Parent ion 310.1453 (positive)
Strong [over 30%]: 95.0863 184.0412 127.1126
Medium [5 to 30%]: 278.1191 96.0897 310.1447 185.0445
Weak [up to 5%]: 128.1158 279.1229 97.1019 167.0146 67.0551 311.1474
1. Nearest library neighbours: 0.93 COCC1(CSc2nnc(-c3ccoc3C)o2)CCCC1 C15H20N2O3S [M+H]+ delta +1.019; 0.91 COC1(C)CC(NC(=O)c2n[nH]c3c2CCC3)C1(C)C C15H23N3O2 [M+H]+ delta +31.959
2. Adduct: [M+H]+
3. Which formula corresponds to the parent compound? C16H20FNO4
4. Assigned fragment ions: 278.1191 C15H17FNO3+, 184.0412 C8H7FNO3+, 127.1126 C8H15O+, 95.0863 C7H11+
5. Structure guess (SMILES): N(C(=O)c1ccc(C(=O)O)cc1F)C1(COC)CCCCC1
6. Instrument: Bruker timsTOF Pro 2
7. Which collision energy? 20 eV
8. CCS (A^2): 169.7
